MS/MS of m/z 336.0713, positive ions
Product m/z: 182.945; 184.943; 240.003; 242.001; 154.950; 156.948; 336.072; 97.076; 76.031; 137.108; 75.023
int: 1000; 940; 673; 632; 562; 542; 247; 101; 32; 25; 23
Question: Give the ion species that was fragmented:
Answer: [M+H]+
Question: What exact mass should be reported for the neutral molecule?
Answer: 335.0633
Question: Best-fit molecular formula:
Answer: C15H18BrN3O
Question: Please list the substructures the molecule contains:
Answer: amide; benzene ring; pyrazole; aryl bromide
Question: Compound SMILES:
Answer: c1(C)cc(C)n(C(C)CNC(=O)c2cccc(Br)c2)n1
Question: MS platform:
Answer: Bruker timsTOF Pro 2
Question: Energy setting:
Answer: stepped 20/40/60 eV
Question: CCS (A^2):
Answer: 171.8
